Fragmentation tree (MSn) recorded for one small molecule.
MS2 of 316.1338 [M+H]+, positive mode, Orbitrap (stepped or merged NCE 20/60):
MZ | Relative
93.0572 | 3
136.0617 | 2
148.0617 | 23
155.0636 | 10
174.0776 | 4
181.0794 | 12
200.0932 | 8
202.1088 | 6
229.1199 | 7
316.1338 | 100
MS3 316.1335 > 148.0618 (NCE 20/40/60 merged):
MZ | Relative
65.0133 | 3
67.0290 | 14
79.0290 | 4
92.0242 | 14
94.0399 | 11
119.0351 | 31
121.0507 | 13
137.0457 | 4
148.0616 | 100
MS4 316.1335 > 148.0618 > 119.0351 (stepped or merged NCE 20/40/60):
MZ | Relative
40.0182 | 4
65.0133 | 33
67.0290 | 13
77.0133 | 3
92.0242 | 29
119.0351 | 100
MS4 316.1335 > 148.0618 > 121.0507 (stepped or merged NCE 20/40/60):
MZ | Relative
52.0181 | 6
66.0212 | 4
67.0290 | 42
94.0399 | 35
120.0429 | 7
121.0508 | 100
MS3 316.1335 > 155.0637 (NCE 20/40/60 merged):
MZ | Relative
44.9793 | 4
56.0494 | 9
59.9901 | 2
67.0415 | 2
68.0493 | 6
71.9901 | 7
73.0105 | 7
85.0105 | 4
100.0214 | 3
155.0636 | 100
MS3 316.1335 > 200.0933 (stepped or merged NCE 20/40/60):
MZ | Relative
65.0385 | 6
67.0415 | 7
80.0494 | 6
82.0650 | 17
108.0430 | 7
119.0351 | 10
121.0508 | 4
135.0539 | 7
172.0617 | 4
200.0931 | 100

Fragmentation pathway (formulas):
C14H18N7S+ -(C8H12N2S)-> C6H6N5+ -(CH3N)-> C5H3N4+
C14H18N7S+ -(C8H12N2S)-> C6H6N5+ -(CHN)-> C5H5N4+
C14H18N7S+ -(C7H7N5)-> C7H11N2S+
C14H18N7S+ -(C4H8N2S)-> C10H10N5+
{"formula": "C14H17N7S", "smiles": "CCc1nnc(C2CCN(c3ncnc4nc[nH]c34)CC2)s1"}
